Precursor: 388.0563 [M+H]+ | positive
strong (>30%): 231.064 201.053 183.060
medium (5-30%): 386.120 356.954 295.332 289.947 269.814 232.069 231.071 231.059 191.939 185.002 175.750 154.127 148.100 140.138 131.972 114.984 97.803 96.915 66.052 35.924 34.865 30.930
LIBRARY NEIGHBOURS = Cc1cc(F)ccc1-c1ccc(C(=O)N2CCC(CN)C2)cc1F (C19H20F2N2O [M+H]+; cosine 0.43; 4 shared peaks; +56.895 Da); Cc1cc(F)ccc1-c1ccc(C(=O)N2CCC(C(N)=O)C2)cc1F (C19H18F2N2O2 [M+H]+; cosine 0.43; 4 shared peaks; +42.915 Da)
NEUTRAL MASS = 387.0481
FORMULA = C16H19BrFNO4
GROUPS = carboxylic acid, amide, benzene ring, aryl fluoride, aryl bromide
SMILES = O=C(O)CN(C(=O)CCc1ccc(Br)cc1F)C1CCOCC1
NAME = 2-[3-(4-bromo-2-fluorophenyl)-N-(oxan-4-yl)propanamido]acetic acid
INSTRUMENT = Bruker timsTOF Pro 2
COLLISION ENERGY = 40 eV
CCS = 197.8
